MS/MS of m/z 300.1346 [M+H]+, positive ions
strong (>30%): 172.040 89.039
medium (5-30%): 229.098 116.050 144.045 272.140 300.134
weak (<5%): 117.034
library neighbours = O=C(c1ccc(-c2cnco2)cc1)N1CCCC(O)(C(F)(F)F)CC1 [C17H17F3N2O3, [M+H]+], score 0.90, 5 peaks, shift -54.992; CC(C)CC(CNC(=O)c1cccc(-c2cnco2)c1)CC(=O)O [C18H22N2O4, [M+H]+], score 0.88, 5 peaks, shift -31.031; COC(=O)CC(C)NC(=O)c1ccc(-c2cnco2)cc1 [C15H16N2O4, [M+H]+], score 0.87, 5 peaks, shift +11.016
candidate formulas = C8H19ClFN7O2 (+0.1 ppm), C16H17N3O3 (+1.1 ppm), C8H21N5O5S (+3.3 ppm), C14H14FN7 (-7.2 ppm); 31 CHNOPSFCl formulas within 10 ppm
formula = C16H17N3O3
fragments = 229.098 C13H13N2O2+; 172.040 C10H6NO2+; 89.039 C7H5+
groups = amide, lactam, benzene ring
smiles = CC1C(=O)NCCCN1C(=O)c1ccc(-c2cnco2)cc1
instrument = Bruker timsTOF Pro 2
collision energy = 20/40/60 eV combined
ccs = 170.8
